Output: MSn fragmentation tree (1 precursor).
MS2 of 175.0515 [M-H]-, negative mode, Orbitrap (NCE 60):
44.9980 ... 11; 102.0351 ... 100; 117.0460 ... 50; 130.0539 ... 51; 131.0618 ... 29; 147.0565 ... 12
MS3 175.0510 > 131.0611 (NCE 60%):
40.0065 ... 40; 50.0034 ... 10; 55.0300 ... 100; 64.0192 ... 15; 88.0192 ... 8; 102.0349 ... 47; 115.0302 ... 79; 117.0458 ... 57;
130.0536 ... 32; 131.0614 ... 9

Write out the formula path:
C9H7N2O2- -(CO2)-> C8H7N2-
What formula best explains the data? C9H8N2O2. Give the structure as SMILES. c1ccc2ncn(CC(=O)O)c2c1.
